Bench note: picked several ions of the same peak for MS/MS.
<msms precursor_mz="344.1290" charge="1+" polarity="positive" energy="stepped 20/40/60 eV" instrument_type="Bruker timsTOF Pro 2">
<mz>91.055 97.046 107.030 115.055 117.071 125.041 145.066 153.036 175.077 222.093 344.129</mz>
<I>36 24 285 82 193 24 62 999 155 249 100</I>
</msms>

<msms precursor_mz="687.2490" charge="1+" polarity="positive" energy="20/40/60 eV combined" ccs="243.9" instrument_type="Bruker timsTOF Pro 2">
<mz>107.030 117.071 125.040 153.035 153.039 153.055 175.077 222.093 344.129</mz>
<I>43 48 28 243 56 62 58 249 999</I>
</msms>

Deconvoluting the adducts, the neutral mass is 343.1217 from 344.1290 as [M+H]+; 343.1209 from 687.2490 as [2M+H]+.
{"formula": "C19H18FNO4", "fragments": "from the [M+H]+ precursor, 222.093 C12H13FNO2+; 153.036 C8H6FO2+; 107.030 C7H4F+", "smiles": "O=C(c1ccc(CO)c(F)c1)N1CCCC1c1ccc2c(c1)OCO2"}
